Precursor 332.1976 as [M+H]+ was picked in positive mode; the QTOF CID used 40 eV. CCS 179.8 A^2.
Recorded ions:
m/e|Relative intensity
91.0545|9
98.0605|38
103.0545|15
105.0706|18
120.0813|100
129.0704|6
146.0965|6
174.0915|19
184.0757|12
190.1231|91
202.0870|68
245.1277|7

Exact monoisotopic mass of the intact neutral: 331.1896. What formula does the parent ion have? C18H26N3O3+. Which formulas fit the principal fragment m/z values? 202.0870 C12H12NO2+, 190.1231 C12H16NO+, 174.0915 C11H12NO+, 120.0813 C8H10N+, 98.0605 C5H8NO+. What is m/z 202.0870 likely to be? C12H12NO2+. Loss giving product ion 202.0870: C6H14N2O. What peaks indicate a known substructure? 91.0545 = benzyl/tropylium. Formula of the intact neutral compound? C18H25N3O3. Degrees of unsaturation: 8. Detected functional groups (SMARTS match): amide; lactam; tertiary amine; benzene ring; morpholine. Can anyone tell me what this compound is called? 1-methyl-N-[2-(morpholin-4-yl)-1-phenylethyl]-5-oxopyrrolidine-3-carboxamide. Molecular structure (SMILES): CN1CC(C(=O)NC(CN2CCOCC2)c2ccccc2)CC1=O.
